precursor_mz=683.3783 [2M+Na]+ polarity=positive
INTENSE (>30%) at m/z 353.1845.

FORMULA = C19H26N2O3
INSTRUMENT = Bruker timsTOF Pro 2
COLLISION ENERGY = stepped 20/40/60 eV
CCS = 263.4
